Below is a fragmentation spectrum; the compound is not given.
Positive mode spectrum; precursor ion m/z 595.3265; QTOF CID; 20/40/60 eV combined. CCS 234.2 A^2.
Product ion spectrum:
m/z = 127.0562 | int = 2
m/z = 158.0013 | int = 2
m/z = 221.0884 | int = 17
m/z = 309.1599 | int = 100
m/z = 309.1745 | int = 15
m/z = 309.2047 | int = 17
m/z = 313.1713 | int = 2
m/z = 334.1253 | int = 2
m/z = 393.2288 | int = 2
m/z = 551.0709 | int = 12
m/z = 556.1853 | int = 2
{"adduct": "[2M+Na]+", "neutral_mass": "286.1681", "precursor_ion": "C34H44N4NaO4+", "formula": "C17H22N2O2", "rdbe": "8", "groups": "amide, methoxy, nitrile, benzene ring", "smiles": "COc1ccc2c(c1)CCCC2CNC(=O)C(C)(C)C#N"}
